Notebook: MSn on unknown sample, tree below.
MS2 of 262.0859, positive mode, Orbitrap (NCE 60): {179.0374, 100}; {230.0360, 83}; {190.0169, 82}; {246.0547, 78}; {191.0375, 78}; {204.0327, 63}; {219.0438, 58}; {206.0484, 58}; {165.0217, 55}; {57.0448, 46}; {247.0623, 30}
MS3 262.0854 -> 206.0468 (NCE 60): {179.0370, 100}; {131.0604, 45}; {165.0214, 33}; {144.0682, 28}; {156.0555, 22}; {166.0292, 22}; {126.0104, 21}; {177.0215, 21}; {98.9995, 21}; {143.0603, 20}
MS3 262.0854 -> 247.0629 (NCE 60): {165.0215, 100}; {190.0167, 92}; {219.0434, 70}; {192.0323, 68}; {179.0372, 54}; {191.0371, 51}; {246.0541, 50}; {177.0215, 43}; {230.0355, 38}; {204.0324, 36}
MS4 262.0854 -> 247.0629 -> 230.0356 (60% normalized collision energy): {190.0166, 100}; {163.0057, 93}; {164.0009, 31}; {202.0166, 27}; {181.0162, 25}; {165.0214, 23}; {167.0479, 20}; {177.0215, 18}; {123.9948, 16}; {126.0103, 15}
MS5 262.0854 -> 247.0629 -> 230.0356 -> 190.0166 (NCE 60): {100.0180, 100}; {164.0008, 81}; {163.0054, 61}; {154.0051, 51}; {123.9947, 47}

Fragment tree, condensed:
C12H13ClN5+ -(CH3)-> C11H10ClN5+ -(H3N)-> C11H7ClN4+ -(C2H2N)-> C9H5ClN3+
{"adduct": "[M+H]+", "formula": "C12H12ClN5", "smiles": "Cn1ncc(-c2nc3cc(Cl)ccc3n2C)c1N", "name": "4-(5-chloro-1-methyl-1H-1,3-benzodiazol-2-yl)-1-methyl-1H-pyrazol-5-amine"}
